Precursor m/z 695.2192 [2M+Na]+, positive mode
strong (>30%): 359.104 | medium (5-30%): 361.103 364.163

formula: C16H20N2O4S
fragments: 359.104 C16H20N2NaO4S+
instrument: Bruker timsTOF Pro 2
collision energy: stepped 20/40/60 eV
ccs: 252.2
